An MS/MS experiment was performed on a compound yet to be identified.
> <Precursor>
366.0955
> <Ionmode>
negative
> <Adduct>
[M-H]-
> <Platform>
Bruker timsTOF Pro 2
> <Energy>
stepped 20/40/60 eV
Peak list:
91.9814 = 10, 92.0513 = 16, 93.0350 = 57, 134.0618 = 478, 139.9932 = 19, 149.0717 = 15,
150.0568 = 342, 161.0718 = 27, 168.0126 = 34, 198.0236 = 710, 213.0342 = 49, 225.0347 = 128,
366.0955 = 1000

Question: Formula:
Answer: C16H21N3O3S2
Question: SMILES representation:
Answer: CNC(=O)c1ccc(S(=O)(=O)NCC(c2cccs2)N(C)C)cc1
Question: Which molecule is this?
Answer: 4-{[2-(dimethylamino)-2-(thiophen-2-yl)ethyl]sulfamoyl}-N-methylbenzamide
